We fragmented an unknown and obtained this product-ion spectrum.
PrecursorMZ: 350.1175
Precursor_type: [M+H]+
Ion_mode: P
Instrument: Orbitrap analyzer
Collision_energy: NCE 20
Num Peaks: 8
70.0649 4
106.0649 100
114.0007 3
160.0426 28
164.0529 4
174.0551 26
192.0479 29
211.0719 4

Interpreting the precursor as [M+H]+ gives M = 350.1175 - 1.0073, i.e. 349.1102 Da.
Against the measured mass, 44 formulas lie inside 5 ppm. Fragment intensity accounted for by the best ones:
C13H20FN3O5S -1.6 ppm, 87%
C16H19N3O4S +1.7 ppm, 100%
C12H18F2N5O3P -3.7 ppm, 94%
For C16H19N3O4S, m/z 211.0719 corresponds to C9H11N2O4+; C12H18F2N5O3P offers no such fragment.
Best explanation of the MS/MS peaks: C16H19N3O4S (+1.7 ppm, RDBE 9).
Here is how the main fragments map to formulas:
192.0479 C10H10NOS+, loss of C6H10N2O3
174.0551 C10H8NO2+, loss of C6H12N2O2S
160.0426 C6H10NO2S+, loss of C10H10N2O2
106.0649 C7H8N+, loss of C9H12N2O4S
70.0649 C4H8N+, loss of C12H12N2O4S
Matched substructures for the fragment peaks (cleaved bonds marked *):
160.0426 *C1SC(C)(C)C(C(=O)O)N1*
106.0649 *C(N)c1ccccc1
Final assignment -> Ampicillin, C16H19N3O4S, CC1(C)SC2C(NC(=O)C(N)c3ccccc3)C(=O)N2C1C(=O)O
Assign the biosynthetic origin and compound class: Amino acids and Peptides > β-lactams
